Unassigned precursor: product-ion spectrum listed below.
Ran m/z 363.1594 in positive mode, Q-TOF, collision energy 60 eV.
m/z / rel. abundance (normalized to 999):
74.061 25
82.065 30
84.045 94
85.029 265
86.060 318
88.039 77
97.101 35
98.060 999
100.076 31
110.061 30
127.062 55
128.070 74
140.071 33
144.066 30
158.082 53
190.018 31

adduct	[M+H]+
formula	C15H26N2O6S
smiles	CC1CCC(NS(=O)(=O)CC(=O)N2CCOC(CC(=O)O)C2)CC1
